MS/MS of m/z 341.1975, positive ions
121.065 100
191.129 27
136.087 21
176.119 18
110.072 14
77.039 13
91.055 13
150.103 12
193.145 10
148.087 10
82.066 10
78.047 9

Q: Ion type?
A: [M+H]+
Q: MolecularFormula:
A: C19H24N4O2
Q: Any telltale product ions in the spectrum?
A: 121.065 = methoxybenzyl; 91.055 = benzyl/tropylium; 77.039 = phenyl
Q: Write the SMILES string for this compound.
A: COc1ccc(CC(=O)N2CCC(c3n[nH]c(C4CC4)n3)CC2)cc1
Q: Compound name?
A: 1-[4-(5-cyclopropyl-1H-1,2,4-triazol-3-yl)piperidin-1-yl]-2-(4-methoxyphenyl)ethan-1-one
Q: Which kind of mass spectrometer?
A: Bruker timsTOF Pro 2
Q: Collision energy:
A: 60 eV
Q: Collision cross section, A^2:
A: 180.6
